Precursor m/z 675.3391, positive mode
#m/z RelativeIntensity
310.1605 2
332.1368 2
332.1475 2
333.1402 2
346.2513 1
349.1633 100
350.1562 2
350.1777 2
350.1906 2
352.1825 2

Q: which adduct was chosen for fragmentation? [2M+Na]+. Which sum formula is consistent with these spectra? C18H22N4O2. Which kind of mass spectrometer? Bruker timsTOF Pro 2. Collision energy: 40 eV. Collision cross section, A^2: 256.9.
